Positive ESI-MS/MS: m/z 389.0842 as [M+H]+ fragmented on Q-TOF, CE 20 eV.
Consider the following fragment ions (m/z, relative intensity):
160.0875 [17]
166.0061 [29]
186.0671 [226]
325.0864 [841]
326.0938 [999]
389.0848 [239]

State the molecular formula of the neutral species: C18H17ClN4O2S. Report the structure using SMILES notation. O=S(C)Cc1cc(NC(=O)c2cnn(-c3ccccn3)c2C)ccc1Cl. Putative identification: N-[4-chloro-3-(methanesulfinylmethyl)phenyl]-5-methyl-1-(pyridin-2-yl)-1H-pyrazole-4-carboxamide.
